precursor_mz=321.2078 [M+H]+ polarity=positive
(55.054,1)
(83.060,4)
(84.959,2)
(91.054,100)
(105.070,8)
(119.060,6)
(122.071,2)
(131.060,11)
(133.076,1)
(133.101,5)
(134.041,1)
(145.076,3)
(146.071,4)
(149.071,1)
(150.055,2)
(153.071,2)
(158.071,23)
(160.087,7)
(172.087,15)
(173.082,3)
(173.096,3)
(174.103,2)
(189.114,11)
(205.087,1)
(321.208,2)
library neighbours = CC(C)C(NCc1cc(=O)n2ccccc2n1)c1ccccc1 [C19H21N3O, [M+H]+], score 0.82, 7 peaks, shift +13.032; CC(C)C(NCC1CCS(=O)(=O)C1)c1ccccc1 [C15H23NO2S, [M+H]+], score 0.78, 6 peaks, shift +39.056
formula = C20H24N4
smiles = CC(C)C(NCc1cccnc1-n1ccnc1C)c1ccccc1
instrument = Orbitrap ID-X
collision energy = 45% (normalized)
